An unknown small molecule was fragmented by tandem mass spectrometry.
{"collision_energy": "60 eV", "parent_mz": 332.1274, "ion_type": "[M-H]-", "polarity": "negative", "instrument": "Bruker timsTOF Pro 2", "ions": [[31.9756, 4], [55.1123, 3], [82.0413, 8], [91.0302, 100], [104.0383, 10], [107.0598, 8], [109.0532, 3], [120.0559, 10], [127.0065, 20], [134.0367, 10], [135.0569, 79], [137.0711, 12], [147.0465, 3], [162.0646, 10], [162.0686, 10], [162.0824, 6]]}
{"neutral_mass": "333.1356", "formula": "C16H20ClN5O", "smiles": "Cc1cc(O)nc(C(C)N2CCN(c3ncccc3Cl)CC2)n1"}
